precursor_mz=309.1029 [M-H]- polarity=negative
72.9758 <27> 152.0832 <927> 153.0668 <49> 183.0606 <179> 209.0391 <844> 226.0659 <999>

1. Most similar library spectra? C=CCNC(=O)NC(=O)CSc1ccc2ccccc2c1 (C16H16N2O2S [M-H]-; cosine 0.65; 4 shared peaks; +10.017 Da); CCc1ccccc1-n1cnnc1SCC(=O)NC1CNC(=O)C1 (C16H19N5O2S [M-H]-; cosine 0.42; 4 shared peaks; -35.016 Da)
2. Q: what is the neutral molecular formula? C13H18N4O3S
3. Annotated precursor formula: C13H17N4O3S-
4. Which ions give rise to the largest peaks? 226.0659 C9H12N3O2S-; 209.0391 C9H9N2O2S-; 183.0606 C8H11N2OS-
5. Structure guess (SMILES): C=CCNC(=O)NC(=O)CSc1nc(O)cc(CCC)n1
6. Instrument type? Bruker timsTOF Pro 2
7. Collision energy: 20 eV
8. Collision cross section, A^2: 175.0
